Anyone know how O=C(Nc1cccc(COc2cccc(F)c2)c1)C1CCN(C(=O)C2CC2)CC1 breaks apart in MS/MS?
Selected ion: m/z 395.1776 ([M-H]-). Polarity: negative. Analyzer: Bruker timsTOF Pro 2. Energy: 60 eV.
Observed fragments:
111.0256  1.000 [C6H4FO-]
105.0590  0.420
216.0835  0.328 [C13H11FNO-]
132.0459  0.275 [C8H6NO-]
84.0471  0.174 [C4H6NO-]
91.0187  0.085 [C6H3O-]
284.1539  0.040
150.0914  0.040 [C9H12NO-]
242.0621  0.032 [C14H9FNO2-]
93.0343  0.027 [C6H5O-]
178.0858  0.026 [C10H12NO2-]
92.0505  0.025 [C6H6N-]
CCS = 209.4
